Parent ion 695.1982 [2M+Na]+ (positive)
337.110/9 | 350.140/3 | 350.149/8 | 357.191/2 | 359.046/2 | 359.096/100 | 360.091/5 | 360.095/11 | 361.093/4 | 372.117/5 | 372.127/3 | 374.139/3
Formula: C15H17FN4O2S
Instrument: Bruker timsTOF Pro 2
Collision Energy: 20 eV
Ccs: 252.8
